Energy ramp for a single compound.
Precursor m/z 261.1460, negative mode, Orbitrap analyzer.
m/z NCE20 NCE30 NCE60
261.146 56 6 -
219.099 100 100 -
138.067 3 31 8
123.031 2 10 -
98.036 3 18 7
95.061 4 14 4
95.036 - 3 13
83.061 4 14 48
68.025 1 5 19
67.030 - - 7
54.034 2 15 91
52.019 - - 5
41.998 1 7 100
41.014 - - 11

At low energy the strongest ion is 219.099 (C9H11N6O-), but at high energy 41.998 (CNO-) outgrows it.
Q: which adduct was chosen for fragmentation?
[M-H]-
Give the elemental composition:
C12H18N6O
Predicted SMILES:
Cc1cc(C(=O)NCc2nncn2C(C)C)n(C)n1
